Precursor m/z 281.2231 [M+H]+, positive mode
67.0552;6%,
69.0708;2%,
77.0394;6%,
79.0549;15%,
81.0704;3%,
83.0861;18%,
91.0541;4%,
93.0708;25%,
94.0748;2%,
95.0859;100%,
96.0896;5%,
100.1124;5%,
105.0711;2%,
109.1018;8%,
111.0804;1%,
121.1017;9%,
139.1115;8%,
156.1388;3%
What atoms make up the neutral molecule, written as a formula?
C16H28N2O2
Predicted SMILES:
CC(C)=CCCNC(=O)NC1CCCC12CCOCC2
MS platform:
Bruker timsTOF Pro 2
Energy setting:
40 eV
Collision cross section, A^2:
169.2
